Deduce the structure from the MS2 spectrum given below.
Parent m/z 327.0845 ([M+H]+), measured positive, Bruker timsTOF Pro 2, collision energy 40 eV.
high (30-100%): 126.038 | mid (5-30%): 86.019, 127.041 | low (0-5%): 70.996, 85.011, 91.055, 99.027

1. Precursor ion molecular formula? C14H19N2O3S2+
2. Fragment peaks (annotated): 126.038 C6H8NS+
3. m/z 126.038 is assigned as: C6H8NS+
4. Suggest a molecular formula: C14H18N2O3S2
5. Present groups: methoxy, sulfonamide, benzene ring, thiazole
6. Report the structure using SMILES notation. COc1ccc(C)cc1S(=O)(=O)NCc1nc(C)c(C)s1
